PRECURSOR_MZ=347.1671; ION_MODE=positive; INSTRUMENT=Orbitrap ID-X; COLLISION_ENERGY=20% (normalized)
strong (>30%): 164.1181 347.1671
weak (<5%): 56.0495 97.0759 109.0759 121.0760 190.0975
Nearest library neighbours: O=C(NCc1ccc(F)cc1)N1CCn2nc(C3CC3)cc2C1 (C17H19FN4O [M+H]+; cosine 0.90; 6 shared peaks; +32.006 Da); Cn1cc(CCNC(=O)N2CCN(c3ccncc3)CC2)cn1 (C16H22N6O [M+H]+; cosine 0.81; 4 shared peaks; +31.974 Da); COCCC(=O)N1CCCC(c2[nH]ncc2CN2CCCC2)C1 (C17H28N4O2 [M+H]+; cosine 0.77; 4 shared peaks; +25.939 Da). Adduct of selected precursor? [M+H]+. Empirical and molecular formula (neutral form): C18H20F2N4O. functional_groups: urea; benzene ring; pyrazole. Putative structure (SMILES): O=C(NC(c1ccccc1)C(F)F)N1CCn2nc(C3CC3)cc2C1.
